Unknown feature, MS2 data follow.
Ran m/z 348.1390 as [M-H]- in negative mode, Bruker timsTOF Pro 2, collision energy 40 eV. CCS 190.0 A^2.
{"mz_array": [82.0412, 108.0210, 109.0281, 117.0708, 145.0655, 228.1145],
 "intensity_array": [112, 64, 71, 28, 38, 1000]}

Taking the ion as [M-H]-, the neutral mass is 348.1390 + 1.0073 = 349.1463 Da.
Taking C17H23N3O3S from the 60 candidates at 10 ppm (+0.8 ppm error, RDBE 8).
So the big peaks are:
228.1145 C13H14N3O-, loss of C4H8O2S
145.0655 C10H9O-, loss of C7H13N3O2S
108.0210 C4H2N3O-, loss of C13H20O2S
82.0412 C3H4N3-, loss of C14H18O3S
For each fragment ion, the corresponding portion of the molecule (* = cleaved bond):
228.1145 *n1cc(NC(=O)CCc2ccc(C)cc2)cn1
145.0655 *C(=O)CCc1ccc(C)cc1
108.0210 *C(=O)Nc1cnn(*)c1
82.0412 *Nc1cnn(*)c1
The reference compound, CCS(=O)(=O)CCn1cc(NC(=O)CCc2ccc(C)cc2)cn1, has the formula C17H23N3O3S.
